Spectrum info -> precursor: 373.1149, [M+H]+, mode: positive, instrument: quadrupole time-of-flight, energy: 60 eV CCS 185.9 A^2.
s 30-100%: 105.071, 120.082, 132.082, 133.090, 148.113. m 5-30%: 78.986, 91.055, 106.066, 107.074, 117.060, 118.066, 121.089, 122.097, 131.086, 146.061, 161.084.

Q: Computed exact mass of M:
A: 372.1068
Q: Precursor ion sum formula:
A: C15H19F2N4O3S+
Q: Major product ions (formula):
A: 78.986 CH3O2S+
Q: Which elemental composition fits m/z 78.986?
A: CH3O2S+
Q: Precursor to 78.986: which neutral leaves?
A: C14H16F2N4O
Q: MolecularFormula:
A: C15H18F2N4O3S
Q: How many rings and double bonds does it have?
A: 8
Q: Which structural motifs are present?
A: amide, sulfone, benzene ring
Q: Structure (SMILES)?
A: C(F)(F)c1nn(C(C)C(=O)Nc2ccc(C)cc2C)nc1S(C)(=O)=O
